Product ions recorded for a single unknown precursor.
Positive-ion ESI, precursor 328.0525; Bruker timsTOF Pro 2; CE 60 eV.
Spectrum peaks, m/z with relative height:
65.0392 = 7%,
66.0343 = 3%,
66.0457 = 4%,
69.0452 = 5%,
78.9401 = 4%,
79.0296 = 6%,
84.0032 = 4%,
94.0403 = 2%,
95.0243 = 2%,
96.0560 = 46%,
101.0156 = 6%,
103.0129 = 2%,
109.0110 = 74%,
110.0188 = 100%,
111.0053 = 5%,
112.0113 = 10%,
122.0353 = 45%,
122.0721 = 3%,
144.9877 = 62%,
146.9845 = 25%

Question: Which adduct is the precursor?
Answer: [M+H]+
Question: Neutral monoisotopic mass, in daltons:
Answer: 327.0444
Question: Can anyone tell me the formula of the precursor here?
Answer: C13H15ClN3O3S+
Question: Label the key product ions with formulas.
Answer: 144.9877 C6H6ClS+, 122.0353 C5H4N3O+, 110.0188 C6H6S+, 109.0110 C6H5S+, 96.0560 C4H6N3+
Question: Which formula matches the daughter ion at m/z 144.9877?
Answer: C6H6ClS+
Question: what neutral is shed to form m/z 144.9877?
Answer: C7H9N3O3
Question: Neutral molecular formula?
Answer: C13H14ClN3O3S
Question: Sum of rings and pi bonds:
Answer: 8
Question: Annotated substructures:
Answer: ester; amide; methoxy; thiophene; pyrazole; aryl chloride
Question: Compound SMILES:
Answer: COC(=O)Cn1ccc(NC(=O)C(C)c2ccc(Cl)s2)n1
